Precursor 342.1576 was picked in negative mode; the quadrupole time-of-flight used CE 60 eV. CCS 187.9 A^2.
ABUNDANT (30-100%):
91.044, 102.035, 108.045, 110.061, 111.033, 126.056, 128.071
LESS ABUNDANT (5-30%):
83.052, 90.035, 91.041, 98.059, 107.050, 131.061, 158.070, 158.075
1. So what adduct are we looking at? [M-H]-
2. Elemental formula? C17H21N5O3
3. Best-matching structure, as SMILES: Cc1nn(-c2ccccc2)nc1C(=O)NCC1(C(N)=O)CCOCC1
